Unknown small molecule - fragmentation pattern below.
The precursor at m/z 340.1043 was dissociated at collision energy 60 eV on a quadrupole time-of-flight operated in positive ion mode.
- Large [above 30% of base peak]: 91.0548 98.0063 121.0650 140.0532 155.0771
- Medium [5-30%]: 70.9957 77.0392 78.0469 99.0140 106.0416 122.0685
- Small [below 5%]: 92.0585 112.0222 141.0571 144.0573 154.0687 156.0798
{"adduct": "[M+H]+", "formula": "C16H21NO3S2", "smiles": "COc1cccc(CS(=O)(=O)Cc2csc(C(C)(C)C)n2)c1"}
